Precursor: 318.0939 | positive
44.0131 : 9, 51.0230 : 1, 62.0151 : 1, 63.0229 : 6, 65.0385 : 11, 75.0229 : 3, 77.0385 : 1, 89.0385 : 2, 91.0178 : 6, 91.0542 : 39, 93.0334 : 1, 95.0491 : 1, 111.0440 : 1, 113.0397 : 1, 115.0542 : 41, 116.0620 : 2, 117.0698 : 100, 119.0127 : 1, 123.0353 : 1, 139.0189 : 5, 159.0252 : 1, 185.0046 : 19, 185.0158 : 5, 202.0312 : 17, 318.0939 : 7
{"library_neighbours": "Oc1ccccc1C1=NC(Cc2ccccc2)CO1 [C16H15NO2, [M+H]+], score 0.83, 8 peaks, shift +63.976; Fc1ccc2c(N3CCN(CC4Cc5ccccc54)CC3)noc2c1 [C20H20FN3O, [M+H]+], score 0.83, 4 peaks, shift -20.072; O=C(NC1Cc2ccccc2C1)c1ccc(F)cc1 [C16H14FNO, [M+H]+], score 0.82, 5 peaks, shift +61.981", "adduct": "[M+H]+", "neutral_mass": "317.0863", "candidate_formulas": "C17H13F2NO3 (+0.9 ppm), C9H20NO9P (-3.0 ppm), C13H20NO4PS (+4.9 ppm); 31 CHNOPSFCl formulas within 5 ppm", "formula": "C17H13F2NO3", "fragments": "117.0698 C9H9+; 115.0542 C9H7+; 91.0542 C7H7+", "diagnostic_ions": "91.0542 = benzyl/tropylium", "groups": "amide, benzene ring", "smiles": "c1cc(C(=O)NC2Cc3ccccc3C2)cc2c1OC(F)(F)O2", "instrument": "Orbitrap ID-X, MSn scans merged into one pseudo-MS2", "collision_energy": "NCE 20/30/40/60 merged"}
